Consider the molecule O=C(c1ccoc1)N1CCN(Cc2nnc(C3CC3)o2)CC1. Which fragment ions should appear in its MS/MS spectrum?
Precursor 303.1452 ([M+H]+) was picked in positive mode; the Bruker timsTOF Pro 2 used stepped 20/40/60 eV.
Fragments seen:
INTENSE (over 30%): m/z 95.0130 [C5H3O2+], 193.0979 [C10H13N2O2+]
MODERATE (5 to 30%): m/z 138.0556 [C7H8NO2+], 164.0710 [C9H10NO2+]
FAINT (up to 5%): m/z 98.0840 [C5H10N2+], 303.1457 [C15H19N4O3+]
Collision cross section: 172.4
